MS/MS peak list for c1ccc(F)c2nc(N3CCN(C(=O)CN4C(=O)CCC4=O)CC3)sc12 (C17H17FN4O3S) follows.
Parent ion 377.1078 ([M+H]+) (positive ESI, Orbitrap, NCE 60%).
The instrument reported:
41.039:26 55.018:32 56.049:97 70.065:141 84.044:999 100.039:26 112.039:659 130.050:120 138.055:24 154.012:28 169.023:33 183.076:32 195.039:497 209.092:44 221.054:45 238.081:263
